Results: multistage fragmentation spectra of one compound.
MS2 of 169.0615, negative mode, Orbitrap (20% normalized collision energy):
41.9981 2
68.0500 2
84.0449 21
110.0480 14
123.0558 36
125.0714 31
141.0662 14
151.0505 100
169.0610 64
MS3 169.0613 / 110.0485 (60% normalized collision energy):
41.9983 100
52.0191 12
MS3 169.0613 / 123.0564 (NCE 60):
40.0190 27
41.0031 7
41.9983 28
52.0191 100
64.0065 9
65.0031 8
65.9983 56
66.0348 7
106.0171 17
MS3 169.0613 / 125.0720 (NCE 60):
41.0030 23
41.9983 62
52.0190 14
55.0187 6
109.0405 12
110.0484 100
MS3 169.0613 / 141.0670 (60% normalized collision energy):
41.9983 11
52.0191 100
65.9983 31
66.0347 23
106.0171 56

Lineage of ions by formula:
C7H9N2O3-, minus C2H3O2 gives C5H6N2O-
C7H9N2O3-, minus CH2O2 gives C6H7N2O-
C7H9N2O3-, minus CO2 gives C6H9N2O-
C7H9N2O3-, minus CO gives C6H9N2O2-
ADDUCT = [M-H]-
FORMULA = C7H10N2O3
SMILES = CC1=NN(C)C(=O)C1CC(=O)O
